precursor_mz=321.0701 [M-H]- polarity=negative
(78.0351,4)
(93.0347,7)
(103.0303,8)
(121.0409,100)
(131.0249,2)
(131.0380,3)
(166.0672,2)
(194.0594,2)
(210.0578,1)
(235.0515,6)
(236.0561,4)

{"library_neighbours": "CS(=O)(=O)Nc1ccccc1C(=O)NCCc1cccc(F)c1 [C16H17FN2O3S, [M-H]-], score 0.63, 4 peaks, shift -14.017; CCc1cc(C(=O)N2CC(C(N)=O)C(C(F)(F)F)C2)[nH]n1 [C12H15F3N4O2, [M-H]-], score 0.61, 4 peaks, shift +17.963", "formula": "C15H12F2N2O4", "fragments": "235.0515 C14H7N2O2-, 121.0409 C6H5N2O-, 103.0303 C6H3N2-, 93.0347 C6H5O-, 78.0351 C5H4N-", "smiles": "O=C(NCc1ccccc1OC(F)F)c1ccc(C(=O)O)nc1", "instrument": "Bruker timsTOF Pro 2", "collision_energy": "40 eV", "ccs": "168.0"}
